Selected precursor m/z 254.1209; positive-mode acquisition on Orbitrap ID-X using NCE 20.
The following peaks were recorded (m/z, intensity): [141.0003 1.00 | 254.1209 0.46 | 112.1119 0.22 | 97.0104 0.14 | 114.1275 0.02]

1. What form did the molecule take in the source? [M+H]+
2. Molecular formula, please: C13H19NO2S
3. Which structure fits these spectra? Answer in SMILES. CC1CCCC(C)N1Cc1ccc(C(=O)O)s1
